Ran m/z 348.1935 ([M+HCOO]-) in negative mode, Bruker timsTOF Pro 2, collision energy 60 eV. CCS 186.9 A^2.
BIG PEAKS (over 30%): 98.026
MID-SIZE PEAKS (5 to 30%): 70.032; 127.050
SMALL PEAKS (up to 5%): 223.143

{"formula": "C17H25N3O2", "precursor_ion": "C18H26N3O4-", "fragments": "127.050 C5H7N2O2-; 98.026 C4H4NO2-; 70.032 C3H4NO-", "smiles": "O=C(NCc1ccc[nH]1)C1CC(=O)N(C2CCCCCC2)C1"}
